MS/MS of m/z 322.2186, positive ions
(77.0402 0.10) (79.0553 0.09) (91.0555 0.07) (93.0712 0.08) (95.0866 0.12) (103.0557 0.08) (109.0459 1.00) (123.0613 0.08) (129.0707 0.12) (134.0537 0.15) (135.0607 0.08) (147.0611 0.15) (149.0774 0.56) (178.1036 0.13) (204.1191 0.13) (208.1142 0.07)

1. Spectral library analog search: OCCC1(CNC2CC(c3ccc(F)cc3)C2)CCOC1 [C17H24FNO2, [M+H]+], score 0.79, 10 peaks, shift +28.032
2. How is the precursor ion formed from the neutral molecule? [M+H]+
3. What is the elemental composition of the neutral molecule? C19H28FNO2
4. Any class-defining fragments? 109.0459 = fluorobenzyl
5. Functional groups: alcohol; tertiary amine; benzene ring; pyrrolidine; aryl fluoride
6. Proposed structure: OC(CN1CCC(c2ccccc2F)C1)CC1(O)CCCCC1
7. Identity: 1-{3-[3-(2-fluorophenyl)pyrrolidin-1-yl]-2-hydroxypropyl}cyclohexan-1-ol
8. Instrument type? Bruker timsTOF Pro 2
9. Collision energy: 60 eV
10. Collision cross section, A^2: 182.7
